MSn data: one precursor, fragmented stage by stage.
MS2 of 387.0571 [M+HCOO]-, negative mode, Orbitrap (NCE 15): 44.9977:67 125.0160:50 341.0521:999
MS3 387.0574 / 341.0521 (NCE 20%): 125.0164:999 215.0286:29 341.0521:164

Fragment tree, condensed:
C19H16ClN2O3S-, minus CH2O2 gives C18H14ClN2OS-
Which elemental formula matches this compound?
C18H15ClN2OS
Best-matching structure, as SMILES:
c1(Cl)ccc(CC(=O)Nc2cccc(-c3csc(C)n3)c2)cc1
